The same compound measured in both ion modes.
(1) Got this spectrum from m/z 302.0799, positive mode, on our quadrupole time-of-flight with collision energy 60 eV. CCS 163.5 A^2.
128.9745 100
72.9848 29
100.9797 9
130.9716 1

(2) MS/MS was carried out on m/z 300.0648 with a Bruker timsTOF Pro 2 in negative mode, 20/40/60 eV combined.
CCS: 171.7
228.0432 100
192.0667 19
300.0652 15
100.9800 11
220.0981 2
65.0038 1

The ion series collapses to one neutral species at 301.0726 from 302.0799 as [M+H]+; 301.0721 from 300.0648 as [M-H]-.
Formula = C13H16ClNO5
Fragments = from the [M+H]+ precursor, 128.9745 C5H2ClO2+; 100.9797 C4H2ClO+; 72.9848 C3H2Cl+
Smiles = O=C(O)CCN(CC1CCCO1)C(=O)c1ccc(Cl)o1
